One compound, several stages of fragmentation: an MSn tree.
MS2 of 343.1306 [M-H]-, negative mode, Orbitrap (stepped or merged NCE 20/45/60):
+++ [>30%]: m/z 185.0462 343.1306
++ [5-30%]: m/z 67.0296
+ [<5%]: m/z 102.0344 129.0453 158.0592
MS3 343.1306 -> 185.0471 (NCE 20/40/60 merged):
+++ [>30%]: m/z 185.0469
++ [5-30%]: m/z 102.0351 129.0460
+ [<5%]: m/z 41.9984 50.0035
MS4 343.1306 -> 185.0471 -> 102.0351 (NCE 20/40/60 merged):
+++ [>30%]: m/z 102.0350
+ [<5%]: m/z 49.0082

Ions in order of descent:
C19H15N6O- -(C10H10N2)-> C9H5N4O- -(C2HN3O)-> C7H4N-
FORMULA: C19H16N6O
NAME: 4-[(1H-pyrazol-1-yl)methyl]-N-[3-(pyridin-4-yl)-1H-pyrazol-5-yl]benzamide
SMILES: O=C(Nc1cc(-c2ccncc2)[nH]n1)c1ccc(Cn2cccn2)cc1
